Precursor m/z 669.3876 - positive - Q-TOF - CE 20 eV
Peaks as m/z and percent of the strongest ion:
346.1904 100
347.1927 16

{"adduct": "[2M+Na]+", "formula": "C20H25N3O"}
